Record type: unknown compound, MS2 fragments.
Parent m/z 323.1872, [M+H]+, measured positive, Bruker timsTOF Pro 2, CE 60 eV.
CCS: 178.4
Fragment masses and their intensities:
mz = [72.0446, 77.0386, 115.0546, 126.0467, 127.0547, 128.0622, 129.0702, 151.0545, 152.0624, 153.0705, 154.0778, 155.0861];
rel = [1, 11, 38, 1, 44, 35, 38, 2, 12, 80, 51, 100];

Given [M+H]+, one obtains M = 323.1872 - 1.0073 = 322.1799 Da.
Taking C19H22N4O from the 25 candidates at 10 ppm (+1.7 ppm error, RDBE 11).
Diagnostic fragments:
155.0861 C12H11+, loss of C7H12N4O
154.0778 C12H10+, loss of C7H13N4O
153.0705 C12H9+, loss of C7H14N4O
129.0702 C10H9+, loss of C9H14N4O
127.0547 C10H7+, loss of C9H16N4O
Explained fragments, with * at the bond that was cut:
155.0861 *C(C)c1cccc2ccccc12
154.0778 *C(C)c1cccc2ccccc12
153.0705 *C(C)c1cccc2ccccc12
129.0702 *c1cccc2ccccc12
The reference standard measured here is N-[1-(naphthalen-1-yl)ethyl]-2-{[2-(1H-pyrazol-1-yl)ethyl]amino}acetamide, C19H22N4O, CC(NC(=O)CNCCn1cccn1)c1cccc2ccccc12.
